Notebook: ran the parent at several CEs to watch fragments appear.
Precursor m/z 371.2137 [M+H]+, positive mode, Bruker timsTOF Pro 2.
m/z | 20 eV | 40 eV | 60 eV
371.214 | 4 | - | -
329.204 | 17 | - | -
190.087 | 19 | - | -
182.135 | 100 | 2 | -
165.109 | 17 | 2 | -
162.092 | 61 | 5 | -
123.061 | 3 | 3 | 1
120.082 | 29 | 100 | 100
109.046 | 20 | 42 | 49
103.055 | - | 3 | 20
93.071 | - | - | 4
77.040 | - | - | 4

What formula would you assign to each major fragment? 329.204 C20H26FN2O+, 190.087 C11H12NO2+, 182.135 C11H17FN+, 165.109 C11H14F+, 109.046 C7H6F+
What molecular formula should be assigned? C22H27FN2O2
Enter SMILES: CC(C)C(Cc1ccc(F)cc1)NC(=O)C(Cc1ccccc1)NC(C)=O
